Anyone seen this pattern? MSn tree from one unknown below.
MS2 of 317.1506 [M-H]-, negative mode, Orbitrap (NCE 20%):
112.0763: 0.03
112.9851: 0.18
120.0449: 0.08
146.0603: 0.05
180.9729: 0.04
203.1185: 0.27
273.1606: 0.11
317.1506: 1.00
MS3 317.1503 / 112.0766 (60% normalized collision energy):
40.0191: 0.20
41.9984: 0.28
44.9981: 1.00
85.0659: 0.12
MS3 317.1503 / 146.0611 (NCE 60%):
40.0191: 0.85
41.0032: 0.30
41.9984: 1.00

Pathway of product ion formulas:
C17H21N2O4-, minus C11H11NO3 gives C6H10NO-
C17H21N2O4-, minus C8H13NO3 gives C9H8NO-
formula	C17H22N2O4
name	3-[4-(2-methylpropanoyl)-1,4-diazepane-1-carbonyl]benzoic acid
smiles	CC(C)C(=O)N1CCCN(C(=O)c2cccc(C(=O)O)c2)CC1
